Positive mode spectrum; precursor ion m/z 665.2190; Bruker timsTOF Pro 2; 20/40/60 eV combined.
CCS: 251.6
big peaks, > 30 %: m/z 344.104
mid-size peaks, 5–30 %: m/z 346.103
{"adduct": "[2M+Na]+", "formula": "C15H19N3O3S", "rdbe": "8"}
